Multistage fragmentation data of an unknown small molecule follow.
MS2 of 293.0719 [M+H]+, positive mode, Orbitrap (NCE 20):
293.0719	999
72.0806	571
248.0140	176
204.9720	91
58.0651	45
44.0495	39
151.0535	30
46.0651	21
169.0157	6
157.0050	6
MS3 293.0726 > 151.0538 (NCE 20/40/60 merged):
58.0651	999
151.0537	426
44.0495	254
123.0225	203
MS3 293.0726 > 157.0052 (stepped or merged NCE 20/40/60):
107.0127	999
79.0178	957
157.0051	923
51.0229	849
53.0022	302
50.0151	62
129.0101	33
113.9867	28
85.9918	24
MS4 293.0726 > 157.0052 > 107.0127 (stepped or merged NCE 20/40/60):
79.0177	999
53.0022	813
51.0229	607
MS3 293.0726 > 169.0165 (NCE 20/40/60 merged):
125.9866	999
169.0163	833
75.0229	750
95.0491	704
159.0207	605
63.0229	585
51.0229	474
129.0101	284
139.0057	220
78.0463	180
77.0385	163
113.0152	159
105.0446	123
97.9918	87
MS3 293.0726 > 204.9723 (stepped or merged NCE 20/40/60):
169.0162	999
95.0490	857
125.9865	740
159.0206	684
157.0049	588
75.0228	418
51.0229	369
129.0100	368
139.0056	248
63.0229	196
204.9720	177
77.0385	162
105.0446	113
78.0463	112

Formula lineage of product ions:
C11H18ClN2O3S+ -(C7H7ClO)-> C4H11N2O2S+
C11H18ClN2O3S+ -(C4H12N2)-> C7H6ClO3S+
1. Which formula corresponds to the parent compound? C11H17ClN2O3S
2. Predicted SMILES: CCNCCNS(=O)(=O)c1ccc(OC)c(Cl)c1
